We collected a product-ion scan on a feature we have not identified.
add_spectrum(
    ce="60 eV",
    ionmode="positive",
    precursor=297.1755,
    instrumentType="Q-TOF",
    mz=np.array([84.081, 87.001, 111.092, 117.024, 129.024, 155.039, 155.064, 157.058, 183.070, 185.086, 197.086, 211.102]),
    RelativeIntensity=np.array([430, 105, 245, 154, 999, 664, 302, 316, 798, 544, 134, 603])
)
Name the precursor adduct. [M+H]+. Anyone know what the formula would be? C14H24N4OS. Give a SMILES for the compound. CCSc1nnc(N2CCCCC2)n1CC1CCCO1.
